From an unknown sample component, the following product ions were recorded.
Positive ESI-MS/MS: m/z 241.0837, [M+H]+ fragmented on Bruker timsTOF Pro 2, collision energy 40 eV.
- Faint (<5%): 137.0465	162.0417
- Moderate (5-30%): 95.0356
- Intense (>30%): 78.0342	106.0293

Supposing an [M+H]+ ion, M works out to 241.0837 - 1.0073 = 240.0764 Da.
Formula: C11H8N6O, +1.9 ppm, RDBE 11 (one of 22 candidates at 10 ppm).
Assigned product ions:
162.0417 C6H4N5O+, loss of C5H5N
106.0293 C6H4NO+, loss of C5H5N5
78.0342 C5H4N+, loss of C6H5N5O
Annotation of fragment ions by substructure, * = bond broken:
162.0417 *C(=O)Nc1ccnc2ncnn12
106.0293 *C(=O)c1cccnc1
78.0342 *c1cccnc1
Match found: C11H8N6O / c1cncc(C(=O)Nc2ccnc3ncnn23)c1
